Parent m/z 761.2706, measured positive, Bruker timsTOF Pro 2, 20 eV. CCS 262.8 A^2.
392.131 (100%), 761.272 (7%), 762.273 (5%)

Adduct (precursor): [2M+Na]+. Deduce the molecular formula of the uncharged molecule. C21H23NO3S.
